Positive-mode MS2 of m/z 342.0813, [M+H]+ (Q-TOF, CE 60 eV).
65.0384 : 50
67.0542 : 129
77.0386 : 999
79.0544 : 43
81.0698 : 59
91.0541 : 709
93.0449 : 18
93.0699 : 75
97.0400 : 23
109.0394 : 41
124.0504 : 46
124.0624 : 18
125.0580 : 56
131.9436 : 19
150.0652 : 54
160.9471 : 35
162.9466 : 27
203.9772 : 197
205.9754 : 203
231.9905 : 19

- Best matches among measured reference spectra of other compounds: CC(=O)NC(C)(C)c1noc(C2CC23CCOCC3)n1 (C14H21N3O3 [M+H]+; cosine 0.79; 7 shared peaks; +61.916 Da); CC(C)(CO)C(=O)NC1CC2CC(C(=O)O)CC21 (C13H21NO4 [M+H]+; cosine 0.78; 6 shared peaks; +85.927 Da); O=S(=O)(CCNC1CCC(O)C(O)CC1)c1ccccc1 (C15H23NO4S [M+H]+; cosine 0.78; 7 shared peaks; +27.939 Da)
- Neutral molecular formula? C14H20BrN3O2
- Notes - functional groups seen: aryl bromide
- Which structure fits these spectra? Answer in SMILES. CCOC1CC(Nc2cnn(C)c(=O)c2Br)C12CCC2
